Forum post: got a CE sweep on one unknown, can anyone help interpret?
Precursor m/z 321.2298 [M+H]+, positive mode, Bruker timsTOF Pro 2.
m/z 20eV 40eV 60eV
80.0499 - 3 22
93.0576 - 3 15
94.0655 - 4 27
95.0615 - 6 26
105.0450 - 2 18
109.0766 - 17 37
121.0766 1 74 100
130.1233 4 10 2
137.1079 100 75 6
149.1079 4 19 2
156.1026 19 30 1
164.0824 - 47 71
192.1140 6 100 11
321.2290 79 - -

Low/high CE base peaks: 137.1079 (C8H13N2+) / 121.0766 (C7H9N2+).
What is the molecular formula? C17H28N4O2. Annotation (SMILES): Cn1ncc(C2CCC2)c1CNC(=O)N1CC(C)C(C)(CO)C1.
